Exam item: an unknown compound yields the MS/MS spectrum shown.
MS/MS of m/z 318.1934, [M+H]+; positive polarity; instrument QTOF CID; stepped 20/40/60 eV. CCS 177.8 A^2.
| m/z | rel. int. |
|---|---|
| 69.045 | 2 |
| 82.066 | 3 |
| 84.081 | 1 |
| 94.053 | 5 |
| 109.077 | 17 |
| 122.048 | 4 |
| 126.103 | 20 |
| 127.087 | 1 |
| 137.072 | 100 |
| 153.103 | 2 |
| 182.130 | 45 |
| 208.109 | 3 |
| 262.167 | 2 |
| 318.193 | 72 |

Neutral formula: C16H23N5O2
Groups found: amide; piperidine; imidazole
Inferred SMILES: CCc1nc(C2CCCN(C(=O)c3c[nH]c(C(C)C)n3)C2)no1
